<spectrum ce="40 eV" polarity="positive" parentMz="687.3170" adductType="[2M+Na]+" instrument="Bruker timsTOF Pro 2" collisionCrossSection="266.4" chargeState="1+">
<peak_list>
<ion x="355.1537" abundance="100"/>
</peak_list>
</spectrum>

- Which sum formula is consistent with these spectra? C20H20N4O
- Index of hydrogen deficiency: 13
